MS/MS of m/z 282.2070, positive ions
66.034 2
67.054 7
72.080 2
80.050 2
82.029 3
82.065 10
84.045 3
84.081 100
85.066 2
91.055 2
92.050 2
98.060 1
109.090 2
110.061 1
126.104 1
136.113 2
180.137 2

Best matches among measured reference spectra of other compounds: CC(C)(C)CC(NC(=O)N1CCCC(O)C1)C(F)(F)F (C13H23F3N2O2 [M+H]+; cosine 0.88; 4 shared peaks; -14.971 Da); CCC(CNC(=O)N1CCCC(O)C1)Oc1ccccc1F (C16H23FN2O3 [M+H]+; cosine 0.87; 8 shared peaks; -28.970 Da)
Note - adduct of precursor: [M+H]+
Elemental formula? C16H27NO3
Any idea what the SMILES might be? C1CC(OCC2CCCO2)CCN1C(=O)CCC1CC1
MS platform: Bruker timsTOF Pro 2
CE: 60 eV
CCS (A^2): 167.1
